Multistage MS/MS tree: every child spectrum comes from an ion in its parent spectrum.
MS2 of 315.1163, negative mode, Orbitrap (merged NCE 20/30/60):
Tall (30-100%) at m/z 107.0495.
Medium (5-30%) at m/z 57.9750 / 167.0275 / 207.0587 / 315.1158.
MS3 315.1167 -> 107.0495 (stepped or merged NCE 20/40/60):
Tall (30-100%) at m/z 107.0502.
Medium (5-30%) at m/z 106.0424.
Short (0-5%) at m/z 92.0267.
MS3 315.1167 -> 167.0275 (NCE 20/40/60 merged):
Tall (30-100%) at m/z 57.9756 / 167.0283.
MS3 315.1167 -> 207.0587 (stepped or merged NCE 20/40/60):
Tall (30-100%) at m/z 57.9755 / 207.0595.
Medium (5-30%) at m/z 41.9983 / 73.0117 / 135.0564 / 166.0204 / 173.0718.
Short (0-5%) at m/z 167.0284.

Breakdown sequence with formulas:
C17H19N2O2S- -(C10H12N2OS)-> C7H7O-
C17H19N2O2S- -(C10H12O)-> C7H7N2OS-
C17H19N2O2S- -(C7H8O)-> C10H11N2OS-
Question: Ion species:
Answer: [M-H]-
Question: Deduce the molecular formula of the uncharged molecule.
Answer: C17H20N2O2S
Question: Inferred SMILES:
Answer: C1CCc2[nH]c(SCCCOc3ccc(C)cc3)nc(=O)c21
